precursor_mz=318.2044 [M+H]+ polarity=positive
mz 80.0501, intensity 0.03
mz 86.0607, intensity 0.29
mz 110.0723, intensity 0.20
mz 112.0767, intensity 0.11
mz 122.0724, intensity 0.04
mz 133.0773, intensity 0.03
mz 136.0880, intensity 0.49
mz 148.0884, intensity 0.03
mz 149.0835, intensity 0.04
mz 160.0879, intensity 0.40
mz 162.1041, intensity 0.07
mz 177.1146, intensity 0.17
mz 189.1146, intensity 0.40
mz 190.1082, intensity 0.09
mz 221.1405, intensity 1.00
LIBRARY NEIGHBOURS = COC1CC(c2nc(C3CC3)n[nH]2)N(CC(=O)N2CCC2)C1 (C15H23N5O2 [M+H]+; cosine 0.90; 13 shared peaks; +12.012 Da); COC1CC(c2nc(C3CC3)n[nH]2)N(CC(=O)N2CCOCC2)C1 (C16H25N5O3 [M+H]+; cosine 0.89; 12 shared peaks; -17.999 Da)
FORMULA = C15H23N7O
GROUPS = methoxy, tertiary amine, pyrrolidine
NAME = 3-cyclopropyl-5-[(2S,4R)-1-[(1-ethyl-1H-1,2,4-triazol-5-yl)methyl]-4-methoxypyrrolidin-2-yl]-1H-1,2,4-triazole
SMILES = CCn1ncnc1CN1CC(OC)CC1c1nc(C2CC2)n[nH]1
INSTRUMENT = Bruker timsTOF Pro 2
COLLISION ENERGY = 40 eV
CCS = 175.5
